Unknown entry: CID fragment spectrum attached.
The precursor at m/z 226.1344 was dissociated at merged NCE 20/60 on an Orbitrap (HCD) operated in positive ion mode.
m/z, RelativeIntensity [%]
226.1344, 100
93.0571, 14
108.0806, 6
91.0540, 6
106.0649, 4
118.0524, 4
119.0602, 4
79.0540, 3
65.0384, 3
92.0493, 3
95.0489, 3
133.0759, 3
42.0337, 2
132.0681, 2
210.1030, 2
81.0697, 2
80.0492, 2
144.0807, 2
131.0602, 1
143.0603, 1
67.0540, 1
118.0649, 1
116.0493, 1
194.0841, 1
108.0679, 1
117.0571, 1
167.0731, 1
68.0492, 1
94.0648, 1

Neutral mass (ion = [M+H]+): 226.1344 - 1.0073 = 225.1271 Da.
Exam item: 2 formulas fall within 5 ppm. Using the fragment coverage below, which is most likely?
C14H15N3 +2.3 ppm, 92%
C11H16FN3O -2.7 ppm, 90%
The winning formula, C14H15N3, shows a +2.3 ppm deviation and RDBE 9.
Peak-by-peak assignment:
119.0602 C7H7N2+, loss of C7H9N
118.0524 C7H6N2+, loss of C7H10N
93.0571 C6H7N+, loss of C8H9N2
92.0493 C6H6N+, loss of C8H10N2
79.0540 C6H7+, loss of C8H9N3
Matched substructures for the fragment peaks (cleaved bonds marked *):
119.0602 *c1cc(C2CC2)nc(*)n1
118.0524 *c1cc(C2CC2)nc(*)n1
93.0571 *Nc1ccccc1
92.0493 *Nc1ccccc1
Solution: Cyprodinil (C14H15N3), SMILES c1cccc(Nc2nc(C)cc(C3CC3)n2)c1.
